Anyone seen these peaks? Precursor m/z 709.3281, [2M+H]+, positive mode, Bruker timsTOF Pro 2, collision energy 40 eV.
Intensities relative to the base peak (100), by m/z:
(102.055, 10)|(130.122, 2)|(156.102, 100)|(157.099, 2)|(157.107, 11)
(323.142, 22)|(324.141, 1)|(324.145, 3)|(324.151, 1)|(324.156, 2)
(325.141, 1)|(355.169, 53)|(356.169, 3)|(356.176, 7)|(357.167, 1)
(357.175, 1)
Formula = C17H26N2O4S
Precursor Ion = C34H53N4O8S2+
Fragments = 323.142 C16H23N2O3S+, 156.102 C8H14NO2+
Groups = sulfone; methoxy; urea; benzene ring
Smiles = CCS(=O)(=O)c1ccc(CNC(=O)N2CCCC(OC)CC2)cc1
